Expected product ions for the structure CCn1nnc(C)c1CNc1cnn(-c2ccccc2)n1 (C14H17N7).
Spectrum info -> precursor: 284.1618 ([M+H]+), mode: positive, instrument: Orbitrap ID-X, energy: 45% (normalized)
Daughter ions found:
{173.082, 33};{161.082, 16};{125.095, 100};{124.087, 67};{112.087, 70};{110.071, 16};{96.055, 51};{84.055, 100};{69.057, 27};{68.049, 30};{54.034, 28};{41.038, 16}
